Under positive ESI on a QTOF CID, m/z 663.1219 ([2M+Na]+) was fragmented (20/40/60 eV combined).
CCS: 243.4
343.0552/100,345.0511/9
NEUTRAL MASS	320.0653
FORMULA	C15H16N2O2S2
PRECURSOR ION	C30H32N4NaO4S4+
